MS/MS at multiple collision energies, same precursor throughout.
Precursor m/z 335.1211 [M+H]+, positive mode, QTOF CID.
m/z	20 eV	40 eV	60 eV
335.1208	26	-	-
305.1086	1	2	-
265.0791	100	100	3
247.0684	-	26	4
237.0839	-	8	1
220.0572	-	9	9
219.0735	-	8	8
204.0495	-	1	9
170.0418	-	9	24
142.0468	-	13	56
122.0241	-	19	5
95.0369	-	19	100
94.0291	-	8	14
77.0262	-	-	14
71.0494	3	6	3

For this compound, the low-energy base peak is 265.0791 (C13H11F2N2O2+) and the high-energy base peak is 95.0369 (C5H5NO+).
What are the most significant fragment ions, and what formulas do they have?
265.0791 C13H11F2N2O2+, 247.0684 C13H9F2N2O+, 170.0418 C8H6F2NO+, 142.0468 C7H6F2N+, 122.0241 C6H4NO2+, 95.0369 C5H5NO+, 94.0291 C5H4NO+, 77.0262 C5H3N+
Elemental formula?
C17H16F2N2O3
Top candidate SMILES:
CN(C(=O)c1ccnc(OC2CCOC2)c1)c1cc(F)ccc1F
